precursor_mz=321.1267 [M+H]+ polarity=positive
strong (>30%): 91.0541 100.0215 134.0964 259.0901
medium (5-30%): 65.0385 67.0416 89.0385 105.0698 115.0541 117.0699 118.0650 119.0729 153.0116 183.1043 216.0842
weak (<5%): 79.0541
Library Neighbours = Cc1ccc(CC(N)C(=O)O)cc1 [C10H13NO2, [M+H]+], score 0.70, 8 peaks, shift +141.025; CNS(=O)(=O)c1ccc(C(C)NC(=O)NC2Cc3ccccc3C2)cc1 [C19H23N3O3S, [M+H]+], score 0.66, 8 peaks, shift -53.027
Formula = C16H20N2O3S
Fragments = 259.0901 C14H15N2OS+, 134.0964 C9H12N+, 119.0729 C8H9N+, 100.0215 C4H6NS+, 91.0541 C7H7+
Diagnostic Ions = 91.0541 = benzyl/tropylium
Smiles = Cc1ccc(C(CNC(=O)Nc2cccs2)OCCO)cc1
Instrument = Orbitrap ID-X, MSn scans merged into one pseudo-MS2
Collision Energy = NCE 15/20/40/60 merged
